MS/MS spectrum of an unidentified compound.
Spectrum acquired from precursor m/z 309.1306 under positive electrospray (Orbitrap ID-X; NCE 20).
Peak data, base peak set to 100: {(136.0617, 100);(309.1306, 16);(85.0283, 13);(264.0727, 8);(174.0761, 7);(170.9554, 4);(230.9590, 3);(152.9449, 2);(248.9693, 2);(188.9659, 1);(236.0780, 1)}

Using [M+H]+, the arithmetic 309.1306 - 1.0073 gives 308.1233 Da for M.
Exam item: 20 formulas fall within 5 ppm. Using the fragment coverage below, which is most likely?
C12H16N6O4 +0.1 ppm, 91%
C10H18F2N6OS +0.8 ppm, 82%
C13H12N10 -4.3 ppm, 71%
C13H17FN6S +4.5 ppm, 71%
Peak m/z 85.0283 is consistent with C4H5O2+, a subformula of C12H16N6O4 but not of C10H18F2N6OS.
With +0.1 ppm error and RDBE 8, C12H16N6O4 fits the fragments better than the alternatives.
MS2 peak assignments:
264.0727 C10H10N5O4+, loss of dimethylamine or ethylamine (C2H7N)
174.0761 C7H12NO4+, loss of C5H5N5
136.0617 C5H6N5+, loss of C7H11NO4; protonated adenine
85.0283 C4H5O2+, loss of C8H12N6O2
Interpreted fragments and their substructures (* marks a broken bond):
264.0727 *C(=O)C1OC(n2cnc3c(N)ncnc32)C(O)C1O
174.0761 *C1OC(C(=O)NCC)C(O)C1O
136.0617 *n1cnc2c(N)ncnc21
Assigned: N-ETHYL-5'-CARBOXAMIDO ADENOSINE / C12H16N6O4 / CCNC(=O)C1OC(n2cnc3c(N)ncnc32)C(O)C1O
